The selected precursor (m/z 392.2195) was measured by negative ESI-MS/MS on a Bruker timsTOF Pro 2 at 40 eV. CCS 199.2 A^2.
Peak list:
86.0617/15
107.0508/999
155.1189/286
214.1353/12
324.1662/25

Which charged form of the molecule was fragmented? [M+HCOO]-. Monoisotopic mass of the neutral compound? 347.2209. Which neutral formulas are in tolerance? C12H29N9OS (-0.8 ppm), C19H29N3O3 (+1.2 ppm), C19H32ClF2N (+6.2 ppm); 19 CHNOPSFCl formulas within 10 ppm. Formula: C19H29N3O3. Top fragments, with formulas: 155.1189 C8H15N2O-, 107.0508 C7H7O-. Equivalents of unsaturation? 7. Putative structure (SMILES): CCNC(=O)C1CCCN(C(=O)NC(C)COc2cccc(C)c2)C1. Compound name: N3-ethyl-N1-[1-(3-methylphenoxy)propan-2-yl]piperidine-1,3-dicarboxamide.
